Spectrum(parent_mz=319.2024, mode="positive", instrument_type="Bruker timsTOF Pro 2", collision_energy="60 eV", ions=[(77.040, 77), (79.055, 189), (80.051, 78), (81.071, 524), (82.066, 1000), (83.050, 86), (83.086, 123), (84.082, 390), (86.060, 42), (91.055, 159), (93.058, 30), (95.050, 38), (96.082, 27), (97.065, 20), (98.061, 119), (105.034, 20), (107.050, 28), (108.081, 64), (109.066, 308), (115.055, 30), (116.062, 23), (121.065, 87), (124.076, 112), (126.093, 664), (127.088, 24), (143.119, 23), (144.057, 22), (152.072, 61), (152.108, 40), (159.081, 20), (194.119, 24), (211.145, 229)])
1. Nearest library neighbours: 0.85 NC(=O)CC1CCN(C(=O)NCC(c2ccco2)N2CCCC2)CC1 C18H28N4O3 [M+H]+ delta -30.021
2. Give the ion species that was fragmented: [M+H]+
3. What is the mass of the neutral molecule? 318.1943
4. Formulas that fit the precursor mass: C18H26N2O3 (+2.5 ppm), C17H31ClO3 (-3.3 ppm), C8H24F2N8O3 (+3.7 ppm); 17 CHNOPSFCl formulas within 10 ppm
5. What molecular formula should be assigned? C18H26N2O3
6. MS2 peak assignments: 126.093 C7H12NO+, 82.066 C5H8N+, 81.071 C6H9+
7. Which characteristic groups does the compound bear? amide; benzene ring; piperidine
8. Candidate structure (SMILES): Cc1cccc(OCCCC(=O)N2CCC(CC(N)=O)CC2)c1
